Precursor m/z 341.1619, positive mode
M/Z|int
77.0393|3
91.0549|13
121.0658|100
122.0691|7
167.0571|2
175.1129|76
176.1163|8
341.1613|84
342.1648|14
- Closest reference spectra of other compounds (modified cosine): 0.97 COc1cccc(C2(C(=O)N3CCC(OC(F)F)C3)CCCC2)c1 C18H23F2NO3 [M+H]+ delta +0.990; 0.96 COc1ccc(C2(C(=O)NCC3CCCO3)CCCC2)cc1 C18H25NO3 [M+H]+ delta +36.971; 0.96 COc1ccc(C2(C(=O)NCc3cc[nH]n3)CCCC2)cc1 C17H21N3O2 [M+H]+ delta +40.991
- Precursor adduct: [M+H]+
- Which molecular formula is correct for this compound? C18H20N4O3
- Notable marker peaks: 77.0393 = phenyl
- Structure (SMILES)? COc1cccc(C2(c3nc(Cc4noc(C)n4)no3)CCCC2)c1
- Instrument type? Bruker timsTOF Pro 2
- Energy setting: 20/40/60 eV combined
- CCS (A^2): 178.3
